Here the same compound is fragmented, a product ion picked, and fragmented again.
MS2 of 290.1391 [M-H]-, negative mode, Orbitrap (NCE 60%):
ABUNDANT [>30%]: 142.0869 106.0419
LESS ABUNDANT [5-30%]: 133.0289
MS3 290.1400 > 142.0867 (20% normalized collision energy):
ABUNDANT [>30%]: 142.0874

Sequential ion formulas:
C16H20NO4- -(C9H8O2)-> C7H12NO2-
formula	C16H21NO4
smiles	COc1ccccc1CC(=O)N1CCC(CC(=O)O)CC1
